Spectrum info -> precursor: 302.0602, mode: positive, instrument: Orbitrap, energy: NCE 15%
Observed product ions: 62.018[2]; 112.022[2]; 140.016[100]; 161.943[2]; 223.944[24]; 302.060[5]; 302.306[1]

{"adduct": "[M+H]+", "neutral_mass": "301.0521", "candidate_formulas": "C7H17ClN5O2PS (0.0 ppm), C11H12FN3O4S (-1.1 ppm), C14H11N3O3S (+2.7 ppm), C17H7F4N (+4.9 ppm); 26 CHNOPSFCl formulas within 5 ppm", "formula": "C14H11N3O3S", "rdbe": "11", "groups": "benzene ring, thiazole", "smiles": "c1nc(CCc2nc(-c3ccc4c(c3)OCO4)no2)cs1"}
